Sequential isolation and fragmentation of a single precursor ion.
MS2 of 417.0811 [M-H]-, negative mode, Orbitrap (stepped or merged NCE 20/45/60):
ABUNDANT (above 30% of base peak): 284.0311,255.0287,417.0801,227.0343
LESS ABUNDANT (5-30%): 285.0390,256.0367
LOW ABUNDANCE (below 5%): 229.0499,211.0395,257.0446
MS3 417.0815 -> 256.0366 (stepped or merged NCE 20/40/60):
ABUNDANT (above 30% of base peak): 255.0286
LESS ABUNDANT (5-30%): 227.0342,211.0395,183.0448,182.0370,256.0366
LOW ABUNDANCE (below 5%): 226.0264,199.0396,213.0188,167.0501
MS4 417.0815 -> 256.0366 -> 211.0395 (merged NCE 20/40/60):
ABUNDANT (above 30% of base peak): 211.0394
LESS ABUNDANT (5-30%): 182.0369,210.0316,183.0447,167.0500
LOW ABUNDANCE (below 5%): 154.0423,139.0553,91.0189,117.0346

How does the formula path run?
C20H17O10- -(C6H9O5)-> C14H8O5- -(CHO2)-> C13H7O3-
What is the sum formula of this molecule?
C20H18O10
Compound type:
Flavonoids / Flavonoid glycosides
Translate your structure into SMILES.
C1(O)COC(Oc2c(-c3ccc(O)cc3)oc3cc(O)cc(O)c3c2=O)C(O)C1O
